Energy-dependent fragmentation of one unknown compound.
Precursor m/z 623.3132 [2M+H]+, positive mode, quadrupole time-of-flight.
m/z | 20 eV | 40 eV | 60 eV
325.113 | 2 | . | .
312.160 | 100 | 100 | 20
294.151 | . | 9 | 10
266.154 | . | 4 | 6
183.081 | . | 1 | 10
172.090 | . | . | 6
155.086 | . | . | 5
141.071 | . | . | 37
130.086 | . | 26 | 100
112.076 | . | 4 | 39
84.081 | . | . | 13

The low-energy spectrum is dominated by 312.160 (C19H22NO3+), the high-energy spectrum by 130.086 (C6H12NO2+).
Assign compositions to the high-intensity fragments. 312.160 C19H22NO3+; 183.081 C13H11O+; 141.071 C11H9+; 130.086 C6H12NO2+; 112.076 C6H10NO+; 84.081 C5H10N+. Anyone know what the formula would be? C19H21NO3. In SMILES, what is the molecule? O=C(O)C1CCCN(C(=O)CCc2ccc3ccccc3c2)C1.
